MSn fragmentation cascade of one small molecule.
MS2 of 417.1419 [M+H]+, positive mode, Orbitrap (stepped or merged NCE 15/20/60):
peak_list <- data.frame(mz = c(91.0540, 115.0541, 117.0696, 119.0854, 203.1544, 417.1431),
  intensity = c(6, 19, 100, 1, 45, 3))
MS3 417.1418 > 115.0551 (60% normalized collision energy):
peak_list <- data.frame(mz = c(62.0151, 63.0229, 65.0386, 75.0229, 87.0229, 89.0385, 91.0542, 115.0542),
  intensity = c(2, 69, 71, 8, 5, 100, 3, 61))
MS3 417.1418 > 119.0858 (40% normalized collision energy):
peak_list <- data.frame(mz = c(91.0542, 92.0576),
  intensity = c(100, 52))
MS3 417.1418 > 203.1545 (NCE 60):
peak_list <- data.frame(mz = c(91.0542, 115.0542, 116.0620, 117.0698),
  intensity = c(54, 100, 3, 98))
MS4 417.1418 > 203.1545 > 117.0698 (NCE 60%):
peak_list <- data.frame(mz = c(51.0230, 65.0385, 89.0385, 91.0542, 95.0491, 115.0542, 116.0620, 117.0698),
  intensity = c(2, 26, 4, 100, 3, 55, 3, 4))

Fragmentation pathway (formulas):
C20H25N4O2S2+ -(C11H18N4O2S2)-> C9H7+
C20H25N4O2S2+ -(C11H14N4O2S2)-> C9H11+
C20H25N4O2S2+ -(C7H6N2O2S2)-> C13H19N2+ -(C4H10N2)-> C9H9+
Which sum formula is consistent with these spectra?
C20H24N4O2S2
Inferred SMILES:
NS(=O)(=O)c1ccc(NC(=S)N2CCN(CC=Cc3ccccc3)CC2)cc1
